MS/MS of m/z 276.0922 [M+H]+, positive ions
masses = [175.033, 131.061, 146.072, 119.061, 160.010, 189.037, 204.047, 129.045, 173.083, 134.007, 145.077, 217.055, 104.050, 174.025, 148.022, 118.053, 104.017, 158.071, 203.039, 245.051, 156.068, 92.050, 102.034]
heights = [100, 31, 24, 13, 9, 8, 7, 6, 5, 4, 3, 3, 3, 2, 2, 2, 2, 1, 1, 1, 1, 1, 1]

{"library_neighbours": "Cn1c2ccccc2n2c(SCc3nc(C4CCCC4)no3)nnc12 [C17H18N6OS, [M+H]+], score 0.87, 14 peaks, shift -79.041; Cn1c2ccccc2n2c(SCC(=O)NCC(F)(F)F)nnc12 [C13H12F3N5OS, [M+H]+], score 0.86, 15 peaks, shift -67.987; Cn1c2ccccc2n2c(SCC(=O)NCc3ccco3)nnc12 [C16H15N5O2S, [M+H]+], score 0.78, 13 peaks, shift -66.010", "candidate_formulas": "C12H13N5OS (+3.1 ppm), C9H11F2N5O3 (+7.0 ppm), C7H19FN3O3PS (-7.1 ppm), C7H13F4N5S (+7.8 ppm); 31 CHNOPSFCl formulas within 10 ppm", "formula": "C12H13N5OS", "fragments": "217.055 C10H9N4S+, 173.083 C9H9N4+", "smiles": "CNC(=O)CSc1nnc2n(C)c3ccccc3n12", "instrument": "Bruker timsTOF Pro 2", "collision_energy": "40 eV", "ccs": "157.5"}
